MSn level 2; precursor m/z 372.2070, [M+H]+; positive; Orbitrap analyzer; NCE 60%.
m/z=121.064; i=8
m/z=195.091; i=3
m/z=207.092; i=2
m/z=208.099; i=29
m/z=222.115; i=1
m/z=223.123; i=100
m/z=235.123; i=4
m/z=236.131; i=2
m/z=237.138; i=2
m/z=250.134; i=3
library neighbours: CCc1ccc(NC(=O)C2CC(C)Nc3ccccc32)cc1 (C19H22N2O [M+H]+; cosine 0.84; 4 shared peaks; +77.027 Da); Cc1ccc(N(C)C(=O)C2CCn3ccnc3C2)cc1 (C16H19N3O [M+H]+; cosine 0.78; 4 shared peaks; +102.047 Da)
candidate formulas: C24H25N3O (-0.1 ppm), C17H35Cl2NO3 (+0.9 ppm), C16H35ClNO4P (+1.3 ppm); 25 CHNOPSFCl formulas within 5 ppm
formula: C24H25N3O
smiles: CCc1ccc(-c2nc3ccccn3c2CNCc2ccc(OC)cc2)cc1
name: {[2-(4-ETHYLPHENYL)IMIDAZO[1,2-A]PYRIDIN-3-YL]METHYL}[(4-METHOXYPHENYL)METHYL]AMINE
